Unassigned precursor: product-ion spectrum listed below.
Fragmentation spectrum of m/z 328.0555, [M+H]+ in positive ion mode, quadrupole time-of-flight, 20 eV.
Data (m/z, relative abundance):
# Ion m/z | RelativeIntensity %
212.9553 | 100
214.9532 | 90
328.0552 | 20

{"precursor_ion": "C14H19BrNO3+", "fragments": "212.9553 C8H6BrO2+", "formula": "C14H18BrNO3", "rdbe": "6", "groups": "tertiary amine, benzene ring, morpholine, aryl bromide", "smiles": "CC1CN(Cc2cc3c(cc2Br)OCO3)CC(C)O1"}
